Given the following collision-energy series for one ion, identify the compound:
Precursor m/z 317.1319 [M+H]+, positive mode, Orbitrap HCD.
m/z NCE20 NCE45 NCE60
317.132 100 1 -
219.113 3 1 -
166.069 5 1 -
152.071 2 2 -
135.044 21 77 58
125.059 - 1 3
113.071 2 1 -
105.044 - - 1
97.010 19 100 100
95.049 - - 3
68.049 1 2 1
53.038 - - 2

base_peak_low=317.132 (C17H21N2O2S+); base_peak_high=97.010 (C5H5S+)
1. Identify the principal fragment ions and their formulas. 135.044 C8H7O2+, 97.010 C5H5S+
2. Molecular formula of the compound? C17H20N2O2S
3. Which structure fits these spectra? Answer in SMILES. COc1ccc(C(=O)NC2CCN(Cc3ccsc3)C2)cc1
4. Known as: 4-methoxy-N-{1-[(thiophen-3-yl)methyl]pyrrolidin-3-yl}benzamide
